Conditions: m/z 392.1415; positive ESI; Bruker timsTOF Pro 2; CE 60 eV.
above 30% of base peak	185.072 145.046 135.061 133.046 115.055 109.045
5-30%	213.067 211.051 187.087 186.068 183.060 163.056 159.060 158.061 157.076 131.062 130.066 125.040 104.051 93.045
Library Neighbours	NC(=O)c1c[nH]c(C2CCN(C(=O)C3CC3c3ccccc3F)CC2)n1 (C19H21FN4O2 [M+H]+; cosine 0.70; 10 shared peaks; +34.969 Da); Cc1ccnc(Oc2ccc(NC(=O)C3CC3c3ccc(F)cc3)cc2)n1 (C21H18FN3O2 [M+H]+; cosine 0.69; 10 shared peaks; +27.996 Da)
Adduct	[M+H]+
Formula	C22H18FN3O3
Diagnostic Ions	109.045 = fluorobenzyl
Smiles	NC(=O)c1cccc(Oc2ccc(NC(=O)C3CC3c3ccc(F)cc3)cn2)c1
